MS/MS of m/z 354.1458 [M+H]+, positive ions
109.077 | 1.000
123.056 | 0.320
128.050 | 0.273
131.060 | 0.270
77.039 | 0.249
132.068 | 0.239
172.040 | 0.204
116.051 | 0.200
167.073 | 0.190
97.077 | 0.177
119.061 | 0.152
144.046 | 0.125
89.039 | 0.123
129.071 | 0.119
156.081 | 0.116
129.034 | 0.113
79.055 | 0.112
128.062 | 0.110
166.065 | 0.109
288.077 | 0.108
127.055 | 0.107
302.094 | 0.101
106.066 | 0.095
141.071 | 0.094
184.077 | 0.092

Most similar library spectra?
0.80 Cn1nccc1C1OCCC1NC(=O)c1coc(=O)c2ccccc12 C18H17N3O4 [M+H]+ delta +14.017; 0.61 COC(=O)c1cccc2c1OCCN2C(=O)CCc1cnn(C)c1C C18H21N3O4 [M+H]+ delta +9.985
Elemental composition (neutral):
C19H19N3O4
Major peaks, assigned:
131.060 C8H7N2+; 123.056 C6H7N2O+; 109.077 C6H9N2+
Translate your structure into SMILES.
Cc1nn(C)cc1C1OCCC1NC(=O)c1coc(=O)c2ccccc12
Instrument:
Bruker timsTOF Pro 2
Which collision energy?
60 eV
Collision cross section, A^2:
181.6
